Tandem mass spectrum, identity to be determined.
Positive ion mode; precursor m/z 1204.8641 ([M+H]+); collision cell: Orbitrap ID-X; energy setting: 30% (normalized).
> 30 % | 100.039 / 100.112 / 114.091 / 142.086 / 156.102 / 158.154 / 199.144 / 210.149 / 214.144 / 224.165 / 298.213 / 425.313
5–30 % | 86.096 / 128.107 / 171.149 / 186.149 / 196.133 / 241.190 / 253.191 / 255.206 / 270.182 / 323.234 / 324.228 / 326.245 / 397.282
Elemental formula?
C62H113N11O12
Degree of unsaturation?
12
Based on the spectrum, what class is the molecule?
Peptidomimetics
In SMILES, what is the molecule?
CCCCC(C)C(O)C1C(=O)NC(CC)C(=O)N(C)CC(=O)N(C)C(CC(C)C)C(=O)NC(C(C)C)C(=O)N(C)C(CC(C)C)C(=O)NC(C)C(=O)NC(C)C(=O)N(C)C(CC(C)C)C(=O)N(C)C(CC(C)C)C(=O)N(C)C(C(C)C)C(=O)N1C
Proper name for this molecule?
Dihydrocyclosporin A
